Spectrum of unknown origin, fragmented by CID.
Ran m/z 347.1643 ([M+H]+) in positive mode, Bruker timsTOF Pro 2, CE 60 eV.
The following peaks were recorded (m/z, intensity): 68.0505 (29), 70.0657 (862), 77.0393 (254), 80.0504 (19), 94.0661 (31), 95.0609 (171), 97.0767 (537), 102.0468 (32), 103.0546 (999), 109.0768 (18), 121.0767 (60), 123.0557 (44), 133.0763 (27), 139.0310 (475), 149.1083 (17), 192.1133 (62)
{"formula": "C18H23ClN4O", "smiles": "CC(NC(=O)N1CCCC1Cc1ccnn1C)c1ccc(Cl)cc1"}
